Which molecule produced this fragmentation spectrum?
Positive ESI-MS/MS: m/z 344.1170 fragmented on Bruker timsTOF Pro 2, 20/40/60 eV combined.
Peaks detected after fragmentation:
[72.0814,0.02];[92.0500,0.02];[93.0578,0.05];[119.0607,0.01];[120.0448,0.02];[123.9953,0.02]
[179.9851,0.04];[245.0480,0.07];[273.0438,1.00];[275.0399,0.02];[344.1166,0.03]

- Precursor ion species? [M+H]+
- what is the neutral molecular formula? C18H18ClN3O2
- Which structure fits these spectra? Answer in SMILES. Cc1cc(C(=O)Nc2cc(Cl)ccc2C(=O)N2CCCC2)ccn1
